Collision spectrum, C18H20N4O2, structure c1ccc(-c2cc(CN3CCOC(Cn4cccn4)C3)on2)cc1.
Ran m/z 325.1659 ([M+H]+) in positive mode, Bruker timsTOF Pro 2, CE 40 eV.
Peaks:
<mz>104.0496 107.0607 112.0760 125.0714 130.0654 137.0712 158.0605 180.1137</mz>
<intensity>8 16 100 33 33 8 34 57</intensity>
<label>"" "C6H7N2+" "C6H10NO+" "C6H9N2O+" "C9H8N+" "C7H9N2O+" "C10H8NO+" "C9H14N3O+"</label>
